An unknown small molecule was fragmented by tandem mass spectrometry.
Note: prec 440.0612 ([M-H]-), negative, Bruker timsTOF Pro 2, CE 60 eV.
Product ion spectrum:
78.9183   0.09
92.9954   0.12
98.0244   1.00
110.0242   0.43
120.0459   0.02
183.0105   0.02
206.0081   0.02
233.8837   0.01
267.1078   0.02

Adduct [M-H]- -> M = 440.0612 + 1.0073 = 441.0685 Da
The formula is C21H20BrN3O3 (-0.7 ppm, RDBE 13).
Fragment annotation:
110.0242 C5H4NO2-, loss of C16H15BrN2O
98.0244 C4H4NO2-, loss of C17H15BrN2O
78.9183 Br-, loss of C21H19N3O3; bromide
All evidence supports C21H20BrN3O3 with the connectivity COc1ccc(N2CC(C(=O)NCc3cc4cc(Br)ccc4[nH]3)CC2=O)cc1.
